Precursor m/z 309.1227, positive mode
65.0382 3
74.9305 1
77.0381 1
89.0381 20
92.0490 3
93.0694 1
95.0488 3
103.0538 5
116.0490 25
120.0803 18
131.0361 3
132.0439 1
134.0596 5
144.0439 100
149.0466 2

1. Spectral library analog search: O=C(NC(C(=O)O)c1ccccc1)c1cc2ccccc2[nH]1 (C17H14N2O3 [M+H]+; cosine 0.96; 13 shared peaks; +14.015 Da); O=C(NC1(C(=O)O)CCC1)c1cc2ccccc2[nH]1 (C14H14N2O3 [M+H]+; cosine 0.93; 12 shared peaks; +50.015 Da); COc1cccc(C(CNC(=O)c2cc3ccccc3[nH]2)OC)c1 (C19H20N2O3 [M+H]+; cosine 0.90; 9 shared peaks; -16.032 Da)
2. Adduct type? [M+H]+
3. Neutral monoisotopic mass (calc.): 308.1161
4. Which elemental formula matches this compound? C18H16N2O3
5. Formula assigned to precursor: C18H17N2O3+
6. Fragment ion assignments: 144.0439 C9H6NO+, 116.0490 C8H6N+, 89.0381 C7H5+
7. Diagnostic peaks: 120.0803 = phenylalanine immonium
8. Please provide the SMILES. O=C(NC(Cc1ccccc1)C(=O)O)c1cc2ccccc2[nH]1
9. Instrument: Orbitrap ID-X
10. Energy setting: 60% (normalized)
